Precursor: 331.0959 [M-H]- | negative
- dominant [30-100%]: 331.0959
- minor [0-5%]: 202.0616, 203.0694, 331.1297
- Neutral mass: 332.1040
- Identify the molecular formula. C16H17ClN4O2
- Give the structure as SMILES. c12ccc(C(=O)N(C)Cc3cc(Cl)cn3C)cc1n(C)c(=O)[nH]2
- Instrument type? Orbitrap ID-X
- Energy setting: NCE 20
